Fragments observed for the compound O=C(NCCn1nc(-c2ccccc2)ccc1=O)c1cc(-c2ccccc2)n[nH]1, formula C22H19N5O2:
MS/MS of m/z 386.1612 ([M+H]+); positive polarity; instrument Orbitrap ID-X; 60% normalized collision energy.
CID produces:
ProductMz  Rel. Int. (%)  ion
199.0864  100  C12H11N2O+
170.0712  87  C10H8N3+
189.0658  67
214.0974  44  C12H12N3O+
171.0916  8  C11H11N2+
171.0553  6  C10H7N2O+
173.0711  6  C10H9N2O+
130.0651  4
